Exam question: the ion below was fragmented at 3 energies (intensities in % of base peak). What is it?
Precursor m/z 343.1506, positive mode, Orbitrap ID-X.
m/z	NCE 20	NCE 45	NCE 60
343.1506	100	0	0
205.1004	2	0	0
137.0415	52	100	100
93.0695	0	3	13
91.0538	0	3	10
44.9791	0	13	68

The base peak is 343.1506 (C16H27N2O2S2+) when the collision energy is low and 137.0415 (C8H9S+) when it is high.
{"adduct": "[M+H]+", "formula": "C16H26N2O2S2", "smiles": "CCS(=O)(=O)NCC1CCN(Cc2ccccc2SC)CC1"}
